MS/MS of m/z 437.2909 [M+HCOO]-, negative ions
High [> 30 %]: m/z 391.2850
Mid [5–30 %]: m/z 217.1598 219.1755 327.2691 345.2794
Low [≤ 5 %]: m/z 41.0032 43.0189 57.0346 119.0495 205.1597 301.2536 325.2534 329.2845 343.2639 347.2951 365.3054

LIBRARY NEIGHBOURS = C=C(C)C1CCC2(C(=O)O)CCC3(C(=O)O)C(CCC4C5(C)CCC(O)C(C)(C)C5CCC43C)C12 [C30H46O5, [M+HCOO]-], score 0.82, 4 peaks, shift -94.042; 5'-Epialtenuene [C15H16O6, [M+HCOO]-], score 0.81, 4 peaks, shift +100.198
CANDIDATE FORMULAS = C24H40O4 (+0.1 ppm), C22H42F2OS (+0.6 ppm), C17H40N6O2S (-1.7 ppm); 10 CHNOPSFCl formulas within 5 ppm
FORMULA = C24H40O4
PRECURSOR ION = C25H41O6-
CLASS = Steroids and steroid derivatives
SMILES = CC(CCC(=O)O)C1CCC2C3C(O)CC4CCCCC4(C)C3CC(O)C12C
NAME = Isodeoxycholic acid
INSTRUMENT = Orbitrap ID-X, MSn scans merged into one pseudo-MS2
COLLISION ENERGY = stepped or merged NCE 15/20/40/60
